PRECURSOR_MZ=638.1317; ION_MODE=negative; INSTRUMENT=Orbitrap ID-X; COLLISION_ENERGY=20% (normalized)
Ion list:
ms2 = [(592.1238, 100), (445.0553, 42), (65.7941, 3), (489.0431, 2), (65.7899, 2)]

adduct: [M+HCOO]-
formula: C34H27NO5S2
groups: amide; sulfone; ketone; methoxy; benzene ring; thiophene
smiles: COc1ccc(C(=O)c2ccccc2-c2ccc3c(c2)S(=O)(=O)Cc2cc(C(=O)NCc4ccc(C)cc4)sc2-3)cc1
